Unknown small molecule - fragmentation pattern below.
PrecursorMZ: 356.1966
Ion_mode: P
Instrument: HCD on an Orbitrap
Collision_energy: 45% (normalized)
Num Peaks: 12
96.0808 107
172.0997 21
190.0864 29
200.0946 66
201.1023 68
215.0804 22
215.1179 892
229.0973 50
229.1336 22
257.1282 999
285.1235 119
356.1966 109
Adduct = [M+H]+
Neutral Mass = 355.1896
Precursor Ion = C20H26N3O3+
Fragments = 285.1235 C16H17N2O3+, 257.1282 C15H17N2O2+, 215.1179 C13H15N2O+
Neutral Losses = C4H9N (pyrrolidine) to 285.1235
Formula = C20H25N3O3
Rdbe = 10
Groups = amide; methoxy; aniline nitrogen; benzene ring; pyridine; morpholine; pyrrolidine
Smiles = COc1ccc2c(C)cc(N3CCOC(C(=O)N4CCCC4)C3)nc2c1
